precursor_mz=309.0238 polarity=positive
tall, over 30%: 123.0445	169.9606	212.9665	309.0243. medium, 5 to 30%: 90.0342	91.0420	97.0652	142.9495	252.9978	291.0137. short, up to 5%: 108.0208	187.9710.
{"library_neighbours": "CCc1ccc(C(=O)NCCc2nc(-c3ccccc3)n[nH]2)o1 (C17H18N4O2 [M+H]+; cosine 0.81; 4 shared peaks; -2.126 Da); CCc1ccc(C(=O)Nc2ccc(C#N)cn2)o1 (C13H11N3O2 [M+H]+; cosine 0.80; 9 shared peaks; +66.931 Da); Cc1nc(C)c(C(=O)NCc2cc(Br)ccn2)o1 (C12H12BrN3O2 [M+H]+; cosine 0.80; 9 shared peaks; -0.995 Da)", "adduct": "[M+H]+", "formula": "C13H13BrN2O2", "precursor_ion": "C13H14BrN2O2+", "smiles": "c1nc(NC(=O)c2ccc(CC)o2)c(Br)cc1C", "instrument": "Bruker timsTOF Pro 2", "collision_energy": "20/40/60 eV combined", "ccs": "156.9"}
